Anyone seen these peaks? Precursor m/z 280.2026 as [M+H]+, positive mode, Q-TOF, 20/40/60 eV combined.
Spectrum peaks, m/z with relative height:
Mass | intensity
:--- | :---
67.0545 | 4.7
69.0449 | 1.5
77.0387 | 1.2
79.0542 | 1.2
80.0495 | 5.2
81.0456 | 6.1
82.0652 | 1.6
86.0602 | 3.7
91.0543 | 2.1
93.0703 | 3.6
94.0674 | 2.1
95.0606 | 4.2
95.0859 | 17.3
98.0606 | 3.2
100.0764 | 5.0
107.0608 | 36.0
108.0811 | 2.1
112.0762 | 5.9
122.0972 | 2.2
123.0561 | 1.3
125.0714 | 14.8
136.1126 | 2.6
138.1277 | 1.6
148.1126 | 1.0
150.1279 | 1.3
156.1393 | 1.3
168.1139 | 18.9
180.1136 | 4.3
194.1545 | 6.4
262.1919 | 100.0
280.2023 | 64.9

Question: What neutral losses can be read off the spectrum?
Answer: H2O (water) to 262.1919
Question: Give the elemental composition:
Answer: C15H25N3O2
Question: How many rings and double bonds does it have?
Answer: 5
Question: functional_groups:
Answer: alcohol, tertiary amine, morpholine, pyrazole
Question: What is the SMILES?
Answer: OC1(CN2CCOC(Cn3cccn3)C2)CCCCC1
